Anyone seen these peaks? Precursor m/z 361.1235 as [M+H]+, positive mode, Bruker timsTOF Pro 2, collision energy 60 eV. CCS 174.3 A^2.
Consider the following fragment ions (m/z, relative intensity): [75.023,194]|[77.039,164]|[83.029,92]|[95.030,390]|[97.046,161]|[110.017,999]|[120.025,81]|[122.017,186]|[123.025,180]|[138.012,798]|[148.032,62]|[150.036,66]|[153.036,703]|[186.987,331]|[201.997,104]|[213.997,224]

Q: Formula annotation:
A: C15H21FN2O5S
Q: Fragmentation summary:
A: 153.036 C8H6FO2+, 110.017 C6H3FO+, 95.030 C6H4F+
Q: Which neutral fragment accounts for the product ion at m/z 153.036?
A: C7H16N2O3S
Q: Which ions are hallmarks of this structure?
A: 77.039 = phenyl
Q: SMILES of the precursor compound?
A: CCN(CC(=O)NC(C)C)S(=O)(=O)c1cccc(F)c1C(=O)OC
Q: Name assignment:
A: methyl 2-[ethyl({[(propan-2-yl)carbamoyl]methyl})sulfamoyl]-6-fluorobenzoate
